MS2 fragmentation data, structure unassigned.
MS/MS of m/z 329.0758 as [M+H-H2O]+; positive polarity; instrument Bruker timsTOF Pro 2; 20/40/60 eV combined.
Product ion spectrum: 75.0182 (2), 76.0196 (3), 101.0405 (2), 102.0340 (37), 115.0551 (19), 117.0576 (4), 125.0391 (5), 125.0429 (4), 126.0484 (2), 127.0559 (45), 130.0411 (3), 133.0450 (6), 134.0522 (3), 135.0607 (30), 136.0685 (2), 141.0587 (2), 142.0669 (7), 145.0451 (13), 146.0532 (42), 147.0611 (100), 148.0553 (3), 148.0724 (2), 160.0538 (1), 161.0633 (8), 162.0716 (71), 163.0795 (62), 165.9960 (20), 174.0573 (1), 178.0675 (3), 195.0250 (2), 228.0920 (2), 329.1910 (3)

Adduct [M+H-H2O]+ -> M = 329.0758 + 17.0033 = 346.0791 Da
Taking C17H15FN2O3S from the 111 candidates at 10 ppm (+1.0 ppm error, RDBE 11).
Fragment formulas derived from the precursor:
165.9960 C7H4NO2S+, loss of C10H10FN
163.0795 C10H10FN+, loss of C7H4NO2S
162.0716 C10H9FN+, loss of C7H5NO2S
147.0611 C10H8F+, loss of C7H6N2O2S
146.0532 C10H7F+, loss of C7H7N2O2S
135.0607 C9H8F+, loss of C8H6N2O2S
102.0340 C7H4N+, loss of C10H10FNO2S
Fragment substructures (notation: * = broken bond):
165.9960 *S(=O)(=O)c1ccc(C#N)cc1
163.0795 *C1CC(c2ccc(F)cc2)N(*)C1
162.0716 *C1CC(c2ccc(F)cc2)N(*)C1
102.0340 *c1ccc(C#N)cc1
Result: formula C17H15FN2O3S, SMILES N1(S(=O)(=O)c2ccc(C#N)cc2)CC(O)CC1c1ccc(F)cc1
